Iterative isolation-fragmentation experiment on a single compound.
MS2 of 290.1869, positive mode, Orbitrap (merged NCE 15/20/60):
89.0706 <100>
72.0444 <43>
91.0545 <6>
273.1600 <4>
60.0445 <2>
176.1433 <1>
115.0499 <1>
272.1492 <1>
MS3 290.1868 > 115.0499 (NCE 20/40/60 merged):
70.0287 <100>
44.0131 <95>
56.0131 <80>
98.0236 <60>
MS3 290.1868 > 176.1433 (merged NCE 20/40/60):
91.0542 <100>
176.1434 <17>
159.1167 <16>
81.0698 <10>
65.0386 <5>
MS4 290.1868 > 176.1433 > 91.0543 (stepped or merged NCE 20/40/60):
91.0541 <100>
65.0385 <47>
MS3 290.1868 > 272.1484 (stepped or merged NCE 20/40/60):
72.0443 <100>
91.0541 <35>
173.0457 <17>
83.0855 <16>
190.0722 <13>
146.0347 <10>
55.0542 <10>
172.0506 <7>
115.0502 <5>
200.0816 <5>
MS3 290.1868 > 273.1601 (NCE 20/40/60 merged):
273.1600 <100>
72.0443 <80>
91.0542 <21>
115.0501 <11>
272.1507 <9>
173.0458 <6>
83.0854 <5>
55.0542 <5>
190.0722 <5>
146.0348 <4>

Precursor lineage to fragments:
C16H24N3O2+ -(C12H17N)-> C4H7N2O2+
C16H24N3O2+ -(C4H6N2O2)-> C12H18N+ -(C5H11N)-> C7H7+
C16H24N3O2+ -(H3N)-> C16H21N2O2+
Q: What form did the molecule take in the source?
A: [M+H]+
Q: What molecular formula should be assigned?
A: C16H23N3O2
Q: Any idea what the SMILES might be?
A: c1cccc(C2CCC(NC(=O)NCCC(N)=O)CC2)c1
